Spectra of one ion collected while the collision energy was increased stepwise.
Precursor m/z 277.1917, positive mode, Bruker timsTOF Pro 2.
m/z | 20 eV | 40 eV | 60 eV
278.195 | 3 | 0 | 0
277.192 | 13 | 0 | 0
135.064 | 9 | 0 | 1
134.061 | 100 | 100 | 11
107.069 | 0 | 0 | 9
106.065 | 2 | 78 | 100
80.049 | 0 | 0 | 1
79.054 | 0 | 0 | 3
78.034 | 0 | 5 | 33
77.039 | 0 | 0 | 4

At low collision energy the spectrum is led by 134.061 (C8H8NO+); at high energy, 106.065 (C7H8N+) takes over.
1. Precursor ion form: [M+H]+
2. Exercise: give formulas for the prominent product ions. 134.061 C8H8NO+, 106.065 C7H8N+, 78.034 C5H4N+
3. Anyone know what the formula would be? C16H24N2O2
4. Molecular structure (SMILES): CC(C)C1OCCC1CNC(=O)CCc1ccccn1
